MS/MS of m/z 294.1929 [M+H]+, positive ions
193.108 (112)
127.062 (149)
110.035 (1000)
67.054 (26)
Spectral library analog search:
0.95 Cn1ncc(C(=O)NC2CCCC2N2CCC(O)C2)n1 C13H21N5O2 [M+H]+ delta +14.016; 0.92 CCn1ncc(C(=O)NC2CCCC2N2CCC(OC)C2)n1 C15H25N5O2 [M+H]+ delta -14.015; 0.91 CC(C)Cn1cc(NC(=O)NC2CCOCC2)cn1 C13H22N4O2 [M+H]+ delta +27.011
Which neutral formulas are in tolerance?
C14H23N5O2 (+1.5 ppm), C14H31NOS2 (+3.1 ppm), C13H28ClN3O2 (-4.7 ppm), C13H27NO6 (+6.1 ppm), C12H22F3N5 (+9.9 ppm); 9 CHNOPSFCl formulas within 10 ppm
Elemental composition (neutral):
C14H23N5O2
Annotate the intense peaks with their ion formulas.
193.108 C9H13N4O+; 127.062 C4H7N4O+; 110.035 C4H4N3O+
Translate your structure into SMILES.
COC1CCN(C2CCCC2NC(=O)c2cnn(C)n2)C1
Which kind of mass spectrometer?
Bruker timsTOF Pro 2
Energy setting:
40 eV
Collision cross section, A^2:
169.8
